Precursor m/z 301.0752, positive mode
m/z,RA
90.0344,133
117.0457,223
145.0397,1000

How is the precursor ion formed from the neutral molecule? [M+H]+. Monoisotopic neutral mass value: 300.0681. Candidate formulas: C14H12N4O2S (-0.6 ppm), C8H18Cl2N6S (-3.8 ppm), C11H13FN4O3S (-4.4 ppm), C11H19ClFO4P (-4.8 ppm); 52 CHNOPSFCl formulas within 10 ppm. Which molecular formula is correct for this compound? C14H12N4O2S. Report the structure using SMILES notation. O=C(Nc1nc2c(s1)COCC2)c1cccc2cn[nH]c12. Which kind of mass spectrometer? Bruker timsTOF Pro 2. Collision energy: 40 eV. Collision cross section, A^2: 169.6.
